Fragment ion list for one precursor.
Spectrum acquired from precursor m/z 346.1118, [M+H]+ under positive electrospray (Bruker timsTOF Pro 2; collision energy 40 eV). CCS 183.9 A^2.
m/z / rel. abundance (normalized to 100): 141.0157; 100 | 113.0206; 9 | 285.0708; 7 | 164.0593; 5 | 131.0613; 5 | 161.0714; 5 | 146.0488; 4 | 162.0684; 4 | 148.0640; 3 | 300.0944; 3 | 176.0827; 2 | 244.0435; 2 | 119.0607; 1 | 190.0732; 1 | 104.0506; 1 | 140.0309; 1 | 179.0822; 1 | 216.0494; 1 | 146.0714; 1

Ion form [M+H]+; neutral M computed as 346.1118 - 1.0073 = 345.1045.
75 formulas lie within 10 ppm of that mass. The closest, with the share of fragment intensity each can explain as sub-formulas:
C13H14F3N5O3 -1.0 ppm, 100%
C11H19N7O2S2 +1.0 ppm, 100%
C16H13F2N5O2 +2.3 ppm, 100%
C10H15N7O7 +3.6 ppm, 100%
Coverage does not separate C16H13F2N5O2 from C10H15N7O7; the formula is C16H13F2N5O2 (+2.3 ppm, RDBE 12).
Fragments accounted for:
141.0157 C7H3F2O+, loss of C9H11N5O
113.0206 C6H3F2+, loss of C10H11N5O2
Cleaved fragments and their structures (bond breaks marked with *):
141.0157 *C(=O)c1ccc(F)cc1F
113.0206 *c1ccc(F)cc1F
The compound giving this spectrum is 2,4-difluoro-N-[4-methoxy-3-(5-methyl-1H-1,2,3,4-tetrazol-1-yl)phenyl]benzamide, C16H13F2N5O2, SMILES COc1ccc(NC(=O)c2ccc(F)cc2F)cc1-n1nnnc1C.
